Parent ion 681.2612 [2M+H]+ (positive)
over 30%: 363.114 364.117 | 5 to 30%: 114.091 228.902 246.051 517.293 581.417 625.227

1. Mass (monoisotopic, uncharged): 340.1257
2. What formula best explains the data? C16H21FN2O3S
3. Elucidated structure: c1cccc(S(=O)(=O)N2CCCC2CN(C(C)=O)C2CC2)c1F
4. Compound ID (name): N-cyclopropyl-N-{[1-(2-fluorobenzenesulfonyl)pyrrolidin-2-yl]methyl}acetamide
5. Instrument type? Bruker timsTOF Pro 2
6. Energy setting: 20 eV
7. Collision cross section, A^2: 241.9
